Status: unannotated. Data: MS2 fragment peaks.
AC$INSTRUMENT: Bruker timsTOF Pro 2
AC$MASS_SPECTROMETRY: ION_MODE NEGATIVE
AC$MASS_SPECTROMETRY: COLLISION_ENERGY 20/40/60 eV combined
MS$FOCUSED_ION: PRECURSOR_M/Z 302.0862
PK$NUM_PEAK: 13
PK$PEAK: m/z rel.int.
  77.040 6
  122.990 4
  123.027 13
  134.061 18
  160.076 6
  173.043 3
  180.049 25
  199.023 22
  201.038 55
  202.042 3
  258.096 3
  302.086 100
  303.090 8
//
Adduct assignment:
[M-H]-
Neutral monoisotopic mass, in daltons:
303.0929
What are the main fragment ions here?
258.096 C15H16NOS-; 180.049 C9H10NOS-; 160.076 C10H10NO-; 134.061 C8H8NO-; 123.027 C7H7S-; 77.040 C6H5-
Top-ranked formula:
C16H17NO3S
What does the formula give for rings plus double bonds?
9
Propose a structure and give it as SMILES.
CC(Cc1ccsc1)N(C)C(=O)c1cccc(C(=O)O)c1
